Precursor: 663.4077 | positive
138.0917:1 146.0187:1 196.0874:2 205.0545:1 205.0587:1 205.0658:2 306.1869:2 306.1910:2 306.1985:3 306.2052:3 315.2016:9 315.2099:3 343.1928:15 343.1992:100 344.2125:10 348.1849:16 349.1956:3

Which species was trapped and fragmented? [2M+Na]+
Q: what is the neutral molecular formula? C18H28N2O3
Which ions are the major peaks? 343.1992 C18H28N2NaO3+
Resolved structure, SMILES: c1(OC)cc(CCC(=O)N2CC3(CCCCC3)C2C(C)C)on1
Instrument: Bruker timsTOF Pro 2
Collision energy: 60 eV
CCS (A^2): 258.7
